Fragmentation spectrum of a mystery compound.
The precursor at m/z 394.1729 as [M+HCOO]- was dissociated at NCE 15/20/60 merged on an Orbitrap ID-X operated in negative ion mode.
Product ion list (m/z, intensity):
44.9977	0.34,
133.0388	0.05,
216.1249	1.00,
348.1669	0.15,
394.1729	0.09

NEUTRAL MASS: 349.1750
PRECURSOR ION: C17H24N5O6-
FRAGMENTS: 348.1669 C16H22N5O4-; 216.1249 C11H14N5-; 133.0388 C5H3N5-
NEUTRAL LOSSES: CH2O2 (formic acid from the adduct) to 348.1669
FORMULA: C16H23N5O4
RDBE: 8
CLASS: Purine nucleosides
GROUPS: alcohol; imidazole; pyrimidine
NAME: N6-Cyclohexyladenosine
SMILES: OCC1OC(n2cnc3c(NC4CCCCC4)ncnc32)C(O)C1O
